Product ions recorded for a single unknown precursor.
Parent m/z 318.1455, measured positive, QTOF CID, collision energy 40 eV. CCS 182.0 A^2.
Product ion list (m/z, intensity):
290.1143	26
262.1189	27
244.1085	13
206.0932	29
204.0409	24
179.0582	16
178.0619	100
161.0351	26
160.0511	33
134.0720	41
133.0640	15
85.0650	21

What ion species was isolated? [M+H]+
Monoisotopic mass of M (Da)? 317.1376
Precursor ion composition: C16H20N3O4+
MS2 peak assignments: 290.1143 C14H16N3O4+, 262.1189 C13H16N3O3+, 206.0932 C10H12N3O2+, 204.0409 C9H6N3O3+, 178.0619 C8H8N3O2+, 161.0351 C8H5N2O2+, 160.0511 C8H6N3O+, 134.0720 C7H8N3+
Formula: C16H19N3O4
Calculate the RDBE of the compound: 9
Functional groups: ester; amide; pyridine; pyrazole
Structure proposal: CCOC(=O)c1cnn2ccc(NC(=O)C3CCCCO3)cc12
